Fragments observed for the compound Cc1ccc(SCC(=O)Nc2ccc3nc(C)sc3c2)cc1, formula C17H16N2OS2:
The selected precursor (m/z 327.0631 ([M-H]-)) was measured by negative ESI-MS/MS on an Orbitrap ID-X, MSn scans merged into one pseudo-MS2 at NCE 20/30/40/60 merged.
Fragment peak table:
71.9675=34% = C2OS-
122.0196=30% = C7H6S-
123.0274=100% = C7H7S-
137.0429=29% = C8H9S-
148.0226=22% = C8H6NS-
163.0220=21% = C9H7OS-
163.0335=58% = C8H7N2S-
194.0102=69%
327.0629=33% = C17H15N2OS2-
